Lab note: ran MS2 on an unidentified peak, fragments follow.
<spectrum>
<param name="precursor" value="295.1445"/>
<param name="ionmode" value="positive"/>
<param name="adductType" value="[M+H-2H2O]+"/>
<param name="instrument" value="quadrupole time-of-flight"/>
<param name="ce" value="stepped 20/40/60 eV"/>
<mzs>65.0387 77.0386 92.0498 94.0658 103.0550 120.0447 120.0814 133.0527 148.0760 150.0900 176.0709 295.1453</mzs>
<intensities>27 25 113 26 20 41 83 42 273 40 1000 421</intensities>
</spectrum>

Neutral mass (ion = [M+H-2H2O]+): 295.1445 + 35.0139 = 330.1584 Da.
Only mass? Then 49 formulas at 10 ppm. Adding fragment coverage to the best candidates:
C18H22N2O4 +1.2 ppm, 98%
C13H23ClN6O2 +3.8 ppm, 100%
C12H23N6O3P +4.3 ppm, 100%
C11H19FN8O3 +5.9 ppm, 100%
Rather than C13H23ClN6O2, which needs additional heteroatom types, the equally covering C18H22N2O4 is selected (+1.2 ppm, RDBE 9).
Formulas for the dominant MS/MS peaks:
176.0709 C10H10NO2+, loss of C8H9N
150.0900 C9H12NO+, loss of C9H7NO
148.0760 C9H10NO+, loss of C9H9NO
133.0527 C8H7NO+, loss of C10H12NO
120.0814 C8H10N+, loss of C10H9NO2
120.0447 C7H6NO+, loss of C11H13NO
92.0498 C6H6N+, loss of C12H13NO2
Pieces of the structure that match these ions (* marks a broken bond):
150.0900 *NC(=O)CC(*)c1ccccc1
148.0760 *NC(=O)CC(*)c1ccccc1
What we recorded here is rac-(1R,3S)-3-(5-oxo-7-phenyl-1,4-diazepane-1-carbonyl)cyclopentane-1-carboxylic acid, with formula C18H22N2O4 and SMILES O=C1CC(c2ccccc2)N(C(=O)C2CCC(C(=O)O)C2)CCN1.
